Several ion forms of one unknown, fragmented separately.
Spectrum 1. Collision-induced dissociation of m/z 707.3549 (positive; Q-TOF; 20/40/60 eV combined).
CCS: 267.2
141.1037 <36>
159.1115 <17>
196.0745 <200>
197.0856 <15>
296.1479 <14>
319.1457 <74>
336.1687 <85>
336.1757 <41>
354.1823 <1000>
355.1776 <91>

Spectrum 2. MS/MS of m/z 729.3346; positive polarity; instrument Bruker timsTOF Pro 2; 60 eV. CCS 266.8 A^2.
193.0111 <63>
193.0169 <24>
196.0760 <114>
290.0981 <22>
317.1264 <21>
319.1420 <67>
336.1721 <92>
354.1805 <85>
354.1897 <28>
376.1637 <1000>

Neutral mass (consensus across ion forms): 353.1738 from 707.3549 as [2M+H]+, 353.1727 from 729.3346 as [2M+Na]+
{"formula": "C20H23N3O3", "fragments": "from the [2M+H]+ precursor, 354.1823 C20H24N3O3+; 336.1687 C20H22N3O2+; 319.1457 C20H19N2O2+; 196.0745 C13H10NO+; 141.1037 C7H13N2O+", "smiles": "Cc1ccc(-c2cncc(C(=O)N3CCCC(O)(CC(N)=O)C3)c2)cc1"}
